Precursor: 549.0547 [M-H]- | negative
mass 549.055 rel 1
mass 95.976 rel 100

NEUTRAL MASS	550.0634
FORMULA	C21H23BrN6O5S
PRECURSOR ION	C21H22BrN6O5S-
FRAGMENTS	95.976 H2NO3S-
GROUPS	ketone, alcohol, sulfonamide, benzene ring, pyrazole, pyrimidine, aryl bromide
SMILES	NS(=O)(=O)OCC1CC(Nc2ncncc2C(=O)c2ccn(Cc3cccc(Br)c3)n2)CC1O
INSTRUMENT	Orbitrap ID-X
COLLISION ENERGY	NCE 20%
